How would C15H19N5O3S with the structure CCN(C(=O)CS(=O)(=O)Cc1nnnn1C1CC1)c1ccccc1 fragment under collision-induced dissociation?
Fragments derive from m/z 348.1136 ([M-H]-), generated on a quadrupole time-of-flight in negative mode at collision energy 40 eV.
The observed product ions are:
**30-100%** 227.0247 [C7H7N4O3S-] 160.0768 [C10H10NO-] 120.0822 [C8H10N-] 103.9576 [C2O3S-]
**5-30%** 143.9748 132.0448 [C8H6NO-] 118.0665 [C8H8N-] 92.0508 [C6H6N-] 82.0296 [C4H4NO-] 81.0469
**0-5%** 65.9985
Ion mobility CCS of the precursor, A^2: 182.7
